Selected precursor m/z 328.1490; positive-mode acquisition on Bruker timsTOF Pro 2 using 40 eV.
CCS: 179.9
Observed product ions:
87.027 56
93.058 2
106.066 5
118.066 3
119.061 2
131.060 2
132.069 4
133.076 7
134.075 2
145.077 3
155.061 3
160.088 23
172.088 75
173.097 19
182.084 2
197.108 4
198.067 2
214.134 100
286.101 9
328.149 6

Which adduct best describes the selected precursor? [M+H]+. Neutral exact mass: 327.1405. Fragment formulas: 286.101 C15H16N3OS+; 214.134 C13H16N3+; 172.088 C10H10N3+; 160.088 C9H10N3+; 87.027 C4H7S+. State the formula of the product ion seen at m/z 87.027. C4H7S+. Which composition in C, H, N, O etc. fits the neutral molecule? C18H21N3OS. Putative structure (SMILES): O=C(Nc1cc(CC2CC2)nn1-c1ccccc1)C1CCCS1.
